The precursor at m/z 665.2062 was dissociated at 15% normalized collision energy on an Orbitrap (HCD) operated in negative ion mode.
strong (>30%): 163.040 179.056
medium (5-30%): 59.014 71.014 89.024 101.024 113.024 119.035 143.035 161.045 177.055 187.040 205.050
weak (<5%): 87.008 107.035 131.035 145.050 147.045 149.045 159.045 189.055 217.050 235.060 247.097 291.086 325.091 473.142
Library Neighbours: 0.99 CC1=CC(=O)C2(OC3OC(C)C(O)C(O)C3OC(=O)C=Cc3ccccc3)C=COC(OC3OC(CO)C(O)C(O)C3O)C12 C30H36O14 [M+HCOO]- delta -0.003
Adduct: [M+HCOO]-
Neutral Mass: 620.2105
Formula: C30H36O14
Precursor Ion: C31H37O16-
Fragments: 205.050 C11H9O4-, 179.056 C6H11O6-, 163.040 C9H7O3-, 161.045 C6H9O5-, 143.035 C6H7O4-, 119.035 C4H7O4-, 89.024 C3H5O3-, 59.014 C2H3O2-
Diagnostic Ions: 113.024 = hexuronic-acid or hexose ring fragment, 59.014 = acetate or sugar cross-ring ion
Smiles: CC1=CC(=O)C2(OC3OC(C)C(O)C(OC(=O)C=Cc4ccccc4)C3O)C=COC(OC3OC(CO)C(O)C(O)C3O)C12
